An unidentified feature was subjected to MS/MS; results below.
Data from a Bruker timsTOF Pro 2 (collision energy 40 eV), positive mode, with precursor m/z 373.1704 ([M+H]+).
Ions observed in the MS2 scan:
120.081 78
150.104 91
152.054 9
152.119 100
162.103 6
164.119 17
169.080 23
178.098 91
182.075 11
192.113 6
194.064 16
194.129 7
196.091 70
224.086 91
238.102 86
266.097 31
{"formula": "C19H24N4O2S", "smiles": "Cc1cccc(NC(=O)CSCC(=O)Nc2c3c(nn2C)CCCC3)c1", "name": "N-(2-methyl-4,5,6,7-tetrahydro-2H-indazol-3-yl)-2-({[(3-methylphenyl)carbamoyl]methyl}sulfanyl)acetamide"}
